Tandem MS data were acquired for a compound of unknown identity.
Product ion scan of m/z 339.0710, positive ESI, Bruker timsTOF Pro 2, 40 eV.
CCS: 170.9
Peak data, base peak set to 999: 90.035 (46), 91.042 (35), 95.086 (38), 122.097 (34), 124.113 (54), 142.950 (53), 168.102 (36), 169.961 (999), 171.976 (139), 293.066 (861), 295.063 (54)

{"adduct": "[M+H]+", "neutral_mass": "338.0630", "precursor_ion": "C15H20BrN2O2+", "fragments": "293.066 C14H18BrN2+; 171.976 C6H7BrN+; 169.961 C6H5BrN+; 124.113 C8H14N+; 90.035 C6H4N+", "neutral_losses": "CH2O2 (formic acid (or H2O + CO)) to 293.066", "formula": "C15H19BrN2O2", "rdbe": "7", "groups": "carboxylic acid; tertiary amine; pyridine; pyrrolidine; aryl bromide", "smiles": "O=C(O)C1C2CCCCC2CN1Cc1cncc(Br)c1"}
